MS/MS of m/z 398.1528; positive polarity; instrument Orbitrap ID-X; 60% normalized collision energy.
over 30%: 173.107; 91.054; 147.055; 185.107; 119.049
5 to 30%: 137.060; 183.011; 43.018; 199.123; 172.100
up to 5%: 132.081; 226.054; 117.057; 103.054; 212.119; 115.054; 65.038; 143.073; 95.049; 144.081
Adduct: [M+H]+
Formula: C21H23N3O3S
Groups: ketone; sulfonamide; benzene ring; pyrazole
Smiles: CC(=O)c1ccc(S(=O)(=O)NCCn2nc(C)c(-c3ccccc3)c2C)cc1
